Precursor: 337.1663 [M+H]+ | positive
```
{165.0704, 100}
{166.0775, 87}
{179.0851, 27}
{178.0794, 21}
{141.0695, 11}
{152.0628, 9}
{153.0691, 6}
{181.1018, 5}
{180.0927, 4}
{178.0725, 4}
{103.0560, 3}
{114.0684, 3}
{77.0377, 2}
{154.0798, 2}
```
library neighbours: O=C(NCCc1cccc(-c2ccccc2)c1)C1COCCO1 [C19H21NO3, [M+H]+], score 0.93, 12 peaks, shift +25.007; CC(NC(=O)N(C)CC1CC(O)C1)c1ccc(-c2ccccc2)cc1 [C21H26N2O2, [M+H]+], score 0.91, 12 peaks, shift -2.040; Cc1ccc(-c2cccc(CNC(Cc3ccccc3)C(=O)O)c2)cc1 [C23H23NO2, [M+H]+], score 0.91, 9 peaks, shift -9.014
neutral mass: 336.1586
candidate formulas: C16H29FO2S2 (-0.8 ppm), C19H20N4O2 (+1.2 ppm), C13H26Cl2N6 (-1.7 ppm), C11H24F4N4OS (-5.0 ppm); 45 CHNOPSFCl formulas within 10 ppm
formula: C19H20N4O2
fragments: 179.0851 C14H11+, 166.0775 C13H10+, 165.0704 C13H9+
groups: urea; benzene ring
smiles: Cc1nc(CNC(=O)NCCc2cccc(-c3ccccc3)c2)no1
instrument: Bruker timsTOF Pro 2
collision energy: 60 eV
ccs: 171.9
